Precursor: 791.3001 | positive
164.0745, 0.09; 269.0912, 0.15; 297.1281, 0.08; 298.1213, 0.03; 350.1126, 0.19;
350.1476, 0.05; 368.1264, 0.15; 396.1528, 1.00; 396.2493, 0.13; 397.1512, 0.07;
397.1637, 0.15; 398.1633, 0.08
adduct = [2M+H]+
neutral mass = 395.1457
formula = C19H20F3N3O3
precursor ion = C38H41F6N6O6+
smiles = c1cc(C)c(NC(=O)c2ccc(C)nc2OCC)cc1C(=O)NCC(F)(F)F
name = 2-ethoxy-6-methyl-N-{2-methyl-5-[(2,2,2-trifluoroethyl)carbamoyl]phenyl}pyridine-3-carboxamide
instrument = Bruker timsTOF Pro 2
collision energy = 40 eV
ccs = 264.0
